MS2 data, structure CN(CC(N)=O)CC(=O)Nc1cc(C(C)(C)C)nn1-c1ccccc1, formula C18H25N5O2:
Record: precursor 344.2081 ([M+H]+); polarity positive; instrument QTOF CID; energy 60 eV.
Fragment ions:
160.0879, 100 (C9H10N3+)
216.1496, 36 (C13H18N3+)
200.1189, 34 (C12H14N3+)
106.0658, 34 (C7H8N+)
133.0769, 31
186.0669, 24 (C10H8N3O+)
201.1250, 23
143.0614, 17 (C9H7N2+)
119.0615, 17 (C7H7N2+)
101.0721, 17 (C4H9N2O+)
242.1291, 16 (C14H16N3O+)
Ion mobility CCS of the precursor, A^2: 185.7
